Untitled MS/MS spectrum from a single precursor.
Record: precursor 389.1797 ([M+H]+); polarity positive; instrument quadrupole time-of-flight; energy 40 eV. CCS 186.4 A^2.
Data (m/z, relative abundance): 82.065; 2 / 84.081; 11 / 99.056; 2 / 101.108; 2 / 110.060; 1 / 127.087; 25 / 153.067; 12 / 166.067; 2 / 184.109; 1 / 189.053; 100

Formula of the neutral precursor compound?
C17H23F3N4O3
Annotation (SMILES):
CNC(=O)NC1CCN(C(=O)NCc2ccc(OC)cc2C(F)(F)F)CC1
